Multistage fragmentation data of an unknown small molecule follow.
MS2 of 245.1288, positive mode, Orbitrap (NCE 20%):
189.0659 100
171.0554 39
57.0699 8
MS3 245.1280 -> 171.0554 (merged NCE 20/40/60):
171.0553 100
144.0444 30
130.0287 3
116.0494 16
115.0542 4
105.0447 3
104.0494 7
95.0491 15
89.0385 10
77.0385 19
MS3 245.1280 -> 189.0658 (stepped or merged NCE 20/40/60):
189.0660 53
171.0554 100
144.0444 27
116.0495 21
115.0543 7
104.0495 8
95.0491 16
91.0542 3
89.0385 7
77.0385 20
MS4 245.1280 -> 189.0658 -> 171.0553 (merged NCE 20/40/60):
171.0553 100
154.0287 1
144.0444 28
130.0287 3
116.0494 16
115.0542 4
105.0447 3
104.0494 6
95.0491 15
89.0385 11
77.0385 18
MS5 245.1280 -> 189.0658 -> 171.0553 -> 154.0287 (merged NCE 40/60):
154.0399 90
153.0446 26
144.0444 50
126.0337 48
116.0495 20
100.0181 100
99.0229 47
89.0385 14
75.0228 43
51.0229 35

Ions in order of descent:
C14H17N2O2+ -(C4H10O)-> C10H7N2O+
C14H17N2O2+ -(C4H8)-> C10H9N2O2+ -(H2O)-> C10H7N2O+ -(H3N)-> C10H4NO+
1. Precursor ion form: [M+H]+
2. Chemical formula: C14H16N2O2
3. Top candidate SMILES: CC(C)(C)n1ncc(C(=O)O)c1-c1ccccc1
